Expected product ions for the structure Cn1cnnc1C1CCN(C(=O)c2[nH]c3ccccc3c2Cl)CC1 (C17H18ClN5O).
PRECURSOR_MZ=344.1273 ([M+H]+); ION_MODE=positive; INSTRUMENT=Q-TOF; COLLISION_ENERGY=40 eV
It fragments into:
193.109:39
178.006:29
167.130:100
165.113:10
150.103:23
150.010:9
123.081:6
123.000:2
84.056:4
82.066:9
CCS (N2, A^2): 180.2
